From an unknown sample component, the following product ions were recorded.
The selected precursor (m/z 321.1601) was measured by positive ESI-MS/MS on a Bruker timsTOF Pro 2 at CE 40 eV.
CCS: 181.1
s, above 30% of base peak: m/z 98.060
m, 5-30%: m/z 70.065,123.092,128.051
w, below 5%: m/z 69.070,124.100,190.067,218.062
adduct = [M+H]+
neutral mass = 320.1536
precursor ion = C17H22FN2O3+
fragments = 128.051 C6H7FNO+, 98.060 C5H8NO+, 70.065 C4H8N+
formula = C17H21FN2O3
smiles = O=C(Nc1ccc(F)cc1OC1CCCC1)C1CCCC(=O)N1
name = (2R)-N-[2-(cyclopentyloxy)-4-fluorophenyl]-6-oxopiperidine-2-carboxamide
